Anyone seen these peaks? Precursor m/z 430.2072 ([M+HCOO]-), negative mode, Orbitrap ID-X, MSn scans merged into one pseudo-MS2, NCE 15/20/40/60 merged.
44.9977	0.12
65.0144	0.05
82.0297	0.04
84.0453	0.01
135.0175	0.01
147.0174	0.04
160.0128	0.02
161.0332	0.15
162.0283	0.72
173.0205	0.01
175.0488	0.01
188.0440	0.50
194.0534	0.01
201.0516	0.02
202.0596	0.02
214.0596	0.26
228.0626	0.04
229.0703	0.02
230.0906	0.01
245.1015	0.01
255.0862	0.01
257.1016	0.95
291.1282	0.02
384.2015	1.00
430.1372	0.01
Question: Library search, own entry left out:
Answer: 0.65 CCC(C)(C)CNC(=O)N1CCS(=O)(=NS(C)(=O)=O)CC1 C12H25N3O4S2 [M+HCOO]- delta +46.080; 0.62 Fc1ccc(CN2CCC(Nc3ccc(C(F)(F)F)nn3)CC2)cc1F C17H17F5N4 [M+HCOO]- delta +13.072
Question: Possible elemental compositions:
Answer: C18H26F3N5O (+0.1 ppm), C15H27F4N5O2 (-2.8 ppm), C16H31F3N3O2P (-4.2 ppm), C13H29F2N7O2S (+4.8 ppm); 27 CHNOPSFCl formulas within 5 ppm
Question: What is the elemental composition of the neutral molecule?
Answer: C18H26F3N5O
Question: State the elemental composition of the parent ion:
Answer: C19H27F3N5O3-
Question: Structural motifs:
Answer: amide, tertiary amine, piperidine, pyrimidine, trifluoromethyl
Question: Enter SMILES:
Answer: O=C(CN1CCC(Nc2cc(C(F)(F)F)ncn2)CC1)N1CCCCCC1
